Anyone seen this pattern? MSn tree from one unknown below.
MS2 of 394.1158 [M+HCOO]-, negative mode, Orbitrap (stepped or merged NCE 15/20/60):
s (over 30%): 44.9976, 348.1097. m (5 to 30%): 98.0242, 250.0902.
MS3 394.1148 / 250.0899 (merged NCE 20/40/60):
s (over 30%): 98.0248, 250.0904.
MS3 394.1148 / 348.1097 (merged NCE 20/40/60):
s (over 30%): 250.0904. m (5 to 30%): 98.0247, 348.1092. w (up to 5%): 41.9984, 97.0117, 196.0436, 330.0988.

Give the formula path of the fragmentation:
C19H24NO4S2-, minus C6H8O2S gives C13H16NO2S-
C19H24NO4S2-, minus CH2O2 gives C18H22NO2S2-
1. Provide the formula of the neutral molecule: C18H23NO2S2
2. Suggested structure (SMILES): CC(O)(CNC(=O)C1(c2cccs2)CCCC1)Cc1ccsc1
